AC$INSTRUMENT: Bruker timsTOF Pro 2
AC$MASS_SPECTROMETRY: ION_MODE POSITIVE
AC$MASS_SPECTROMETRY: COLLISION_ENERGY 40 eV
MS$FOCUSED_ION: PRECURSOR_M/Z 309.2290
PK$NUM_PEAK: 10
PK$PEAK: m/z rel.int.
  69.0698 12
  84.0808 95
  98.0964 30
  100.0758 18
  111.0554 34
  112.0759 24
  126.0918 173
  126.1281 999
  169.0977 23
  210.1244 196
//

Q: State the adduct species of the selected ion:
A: [M+H]+
Q: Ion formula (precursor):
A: C16H29N4O2+
Q: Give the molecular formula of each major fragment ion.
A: 210.1244 C10H16N3O2+, 126.1281 C8H16N+, 126.0918 C7H12NO+
Q: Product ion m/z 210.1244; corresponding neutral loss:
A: C6H13N
Q: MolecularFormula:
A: C16H28N4O2
Q: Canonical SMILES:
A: Cc1nnc(C2CN(CCN3CCC(C)CC3)CC(C)O2)o1
